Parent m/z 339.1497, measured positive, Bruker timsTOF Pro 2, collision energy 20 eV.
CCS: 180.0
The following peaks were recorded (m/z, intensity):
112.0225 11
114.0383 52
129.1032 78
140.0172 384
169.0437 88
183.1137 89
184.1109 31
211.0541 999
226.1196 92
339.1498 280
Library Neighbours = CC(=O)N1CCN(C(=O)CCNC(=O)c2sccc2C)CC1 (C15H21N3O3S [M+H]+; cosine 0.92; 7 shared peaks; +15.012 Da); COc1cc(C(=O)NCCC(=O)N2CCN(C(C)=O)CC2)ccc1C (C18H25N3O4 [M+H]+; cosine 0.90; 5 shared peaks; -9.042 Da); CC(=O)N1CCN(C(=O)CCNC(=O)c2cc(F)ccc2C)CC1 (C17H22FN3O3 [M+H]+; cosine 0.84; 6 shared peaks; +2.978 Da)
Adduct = [M+H]+
Neutral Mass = 338.1413
Candidate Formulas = C20H19FN2O2 (-1.9 ppm), C15H22N4O3S (+3.4 ppm), C13H19FN8S (-3.9 ppm), C22H23ClO (-3.9 ppm); 50 CHNOPSFCl formulas within 10 ppm
Formula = C15H22N4O3S
Precursor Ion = C15H23N4O3S+
Fragments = 226.1196 C10H16N3O3+; 211.0541 C9H11N2O2S+; 183.1137 C9H15N2O2+; 169.0437 C7H9N2OS+; 140.0172 C6H6NOS+
Groups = amide, piperazine, thiazole
Smiles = CC(=O)N1CCN(C(=O)CCNC(=O)c2sc(C)nc2C)CC1
